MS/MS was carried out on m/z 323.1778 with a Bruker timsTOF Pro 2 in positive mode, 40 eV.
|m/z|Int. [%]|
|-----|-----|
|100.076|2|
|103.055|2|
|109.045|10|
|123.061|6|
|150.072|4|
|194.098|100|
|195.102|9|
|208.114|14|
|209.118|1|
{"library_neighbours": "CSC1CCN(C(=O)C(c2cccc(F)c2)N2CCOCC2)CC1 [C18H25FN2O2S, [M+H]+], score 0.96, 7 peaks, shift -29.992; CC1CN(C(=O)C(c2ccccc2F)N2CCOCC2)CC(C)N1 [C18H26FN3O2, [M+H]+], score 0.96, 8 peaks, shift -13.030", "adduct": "[M+H]+", "neutral_mass": "322.1693", "candidate_formulas": "C17H23FN2O3 (+3.9 ppm), C10H26N8S2 (-5.2 ppm), C11H24FN6O2P (+7.1 ppm), C20H22N2O2 (+7.4 ppm), C14H24F6O (-8.1 ppm); 30 CHNOPSFCl formulas within 10 ppm", "formula": "C17H23FN2O3", "diagnostic_ions": "109.045 = fluorobenzyl, 100.076 = methylene-morpholinium", "groups": "amide; tertiary amine; benzene ring; morpholine; aryl fluoride", "smiles": "O=C(C(c1ccccc1F)N1CCOCC1)N1CCCOCC1", "name": "2-(2-fluorophenyl)-2-(morpholin-4-yl)-1-(1,4-oxazepan-4-yl)ethan-1-one"}
